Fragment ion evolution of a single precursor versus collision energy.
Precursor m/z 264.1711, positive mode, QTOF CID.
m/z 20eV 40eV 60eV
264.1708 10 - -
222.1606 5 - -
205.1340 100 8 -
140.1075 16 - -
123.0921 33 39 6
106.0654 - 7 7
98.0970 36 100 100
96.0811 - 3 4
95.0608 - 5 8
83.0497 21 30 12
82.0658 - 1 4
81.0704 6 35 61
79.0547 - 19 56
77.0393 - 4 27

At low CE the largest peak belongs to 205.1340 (C12H17N2O+); by high CE, 98.0970 (C6H12N+) is largest.
Precursor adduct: [M+H]+
From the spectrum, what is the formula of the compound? C14H21N3O2
Molecular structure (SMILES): CC(=O)NC1(c2noc(C3CC3C)n2)CCCCC1
